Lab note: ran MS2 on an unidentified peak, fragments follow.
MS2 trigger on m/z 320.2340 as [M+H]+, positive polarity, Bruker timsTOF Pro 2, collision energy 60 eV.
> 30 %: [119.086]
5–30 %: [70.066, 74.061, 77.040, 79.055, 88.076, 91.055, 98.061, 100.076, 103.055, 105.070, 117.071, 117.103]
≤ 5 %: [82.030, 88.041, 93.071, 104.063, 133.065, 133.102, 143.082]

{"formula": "C18H29N3O2", "smiles": "Cc1ccc(C(C)(C)CNC(=O)N2CCOC(CN)C2)c(C)c1", "name": "2-(aminomethyl)-N-[2-(2,4-dimethylphenyl)-2-methylpropyl]morpholine-4-carboxamide"}
